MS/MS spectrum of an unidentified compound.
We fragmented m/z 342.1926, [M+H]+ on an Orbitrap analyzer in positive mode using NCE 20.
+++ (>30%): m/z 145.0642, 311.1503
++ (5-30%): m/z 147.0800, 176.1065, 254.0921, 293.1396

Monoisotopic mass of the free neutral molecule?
341.1852
Which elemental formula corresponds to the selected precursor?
C18H24N5O2+
Exercise: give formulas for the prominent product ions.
311.1503 C17H19N4O2+; 293.1396 C17H17N4O+; 254.0921 C14H12N3O2+; 176.1065 C11H14NO+; 147.0800 C10H11O+; 145.0642 C10H9O+
m/z 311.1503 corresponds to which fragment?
C17H19N4O2+
Which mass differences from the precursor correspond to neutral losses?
CH5N (methylamine) to 311.1503
Formula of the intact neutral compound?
C18H23N5O2
Ring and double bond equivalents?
10
Detected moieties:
amide; secondary amine; benzene ring; pyrazole
Compound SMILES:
CNCc1c(C)cc(C(=O)Nc2cn[nH]c2C(=O)NC2CC2)cc1C
